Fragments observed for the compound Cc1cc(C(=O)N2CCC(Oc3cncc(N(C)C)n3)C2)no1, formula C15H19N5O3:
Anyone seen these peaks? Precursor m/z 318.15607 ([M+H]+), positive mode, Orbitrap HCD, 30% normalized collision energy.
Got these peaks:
70.06473: 4, 96.04399: 14, 110.02343: 6, 128.03387: 24, 137.07056: 4, 140.08153: 100, 167.08548: 3, 179.08152: 61, 318.15709: 7
